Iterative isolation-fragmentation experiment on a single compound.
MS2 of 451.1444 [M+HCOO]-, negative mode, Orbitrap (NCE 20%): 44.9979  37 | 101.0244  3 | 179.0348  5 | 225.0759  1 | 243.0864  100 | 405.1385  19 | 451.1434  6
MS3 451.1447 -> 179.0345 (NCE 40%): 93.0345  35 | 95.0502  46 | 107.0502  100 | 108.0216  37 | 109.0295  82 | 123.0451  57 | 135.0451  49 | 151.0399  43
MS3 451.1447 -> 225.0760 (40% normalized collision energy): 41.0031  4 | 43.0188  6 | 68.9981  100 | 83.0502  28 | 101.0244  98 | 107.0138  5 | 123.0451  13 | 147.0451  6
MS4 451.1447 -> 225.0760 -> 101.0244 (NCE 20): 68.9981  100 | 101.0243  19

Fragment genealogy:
C18H27O13- -(C9H20O9)-> C9H7O4-
C18H27O13- -(C7H14O8)-> C11H13O5- -(C7H8O2)-> C4H5O3-
1. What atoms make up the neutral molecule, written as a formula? C17H26O11
2. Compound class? Prenol lipids / Terpene glycosides
3. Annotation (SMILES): C1(OC2OC(CO)C(O)C(O)C2O)OC=C(C(=O)OC)C2C(O)CC(C)(O)C12
4. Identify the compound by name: Shanzhiside methyl ester
